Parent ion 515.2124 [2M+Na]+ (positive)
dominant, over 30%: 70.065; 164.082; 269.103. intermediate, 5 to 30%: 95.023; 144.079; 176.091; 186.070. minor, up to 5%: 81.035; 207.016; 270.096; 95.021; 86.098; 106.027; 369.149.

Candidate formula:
C12H14N4O2
Peak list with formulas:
164.082 C8H10N3O+; 144.079 C8H11NNa+; 95.023 C4H3N2O+; 81.035 C5H5O+; 70.065 C4H8N+
SMILES:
Cc1cc(C2CCCN2C(=O)c2cc[nH]n2)no1
Instrument:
Bruker timsTOF Pro 2
Energy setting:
60 eV
Collision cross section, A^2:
216.5
